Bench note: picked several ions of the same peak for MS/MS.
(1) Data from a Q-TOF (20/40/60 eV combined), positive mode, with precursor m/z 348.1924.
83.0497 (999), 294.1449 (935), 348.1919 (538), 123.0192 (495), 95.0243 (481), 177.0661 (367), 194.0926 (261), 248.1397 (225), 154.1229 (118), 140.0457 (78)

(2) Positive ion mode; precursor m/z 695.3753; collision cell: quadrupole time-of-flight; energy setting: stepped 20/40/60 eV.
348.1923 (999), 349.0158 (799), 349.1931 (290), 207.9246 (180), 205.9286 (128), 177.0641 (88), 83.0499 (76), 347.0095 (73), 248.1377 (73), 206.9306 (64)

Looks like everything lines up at 347.1851 from 348.1924 as [M+H]+, 347.1840 from 695.3753 as [2M+H]+ neutral.
Based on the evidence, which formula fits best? C18H25N3O4
Fragment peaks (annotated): from the [2M+H]+ precursor, 348.1923 C18H26N3O4+; 248.1377 C13H18N3O2+; 177.0641 C9H9N2O2+; 83.0499 C5H7O+
Compound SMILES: C1OCCC12CN(C(=O)c1cnc(OCC3CC3)cn1)CC(CC)O2
